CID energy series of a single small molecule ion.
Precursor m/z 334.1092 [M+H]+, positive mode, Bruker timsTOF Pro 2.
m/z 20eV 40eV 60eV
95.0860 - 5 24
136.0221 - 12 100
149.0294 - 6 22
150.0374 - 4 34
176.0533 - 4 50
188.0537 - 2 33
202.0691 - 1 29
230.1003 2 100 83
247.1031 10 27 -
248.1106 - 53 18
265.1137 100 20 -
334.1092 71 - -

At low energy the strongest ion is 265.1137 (C14H19NO2S+), but at high energy 136.0221 (C7H6NS+) outgrows it.
Provide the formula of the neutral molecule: C15H18F3NO2S
Structure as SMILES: c1(S(=O)C(F)(F)F)ccccc1N1CC2CCC(O)CC2C1
